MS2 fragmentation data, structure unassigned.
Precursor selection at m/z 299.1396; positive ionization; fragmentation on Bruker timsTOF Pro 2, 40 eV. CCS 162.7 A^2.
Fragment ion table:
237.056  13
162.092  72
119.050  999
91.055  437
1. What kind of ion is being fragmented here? [M+H]+
2. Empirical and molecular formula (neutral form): C17H18N2O3
3. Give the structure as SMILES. CN(C)C(=O)c1cccc(COc2ccccc2C(N)=O)c1
4. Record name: 3-[(2-carbamoylphenoxy)methyl]-N,N-dimethylbenzamide
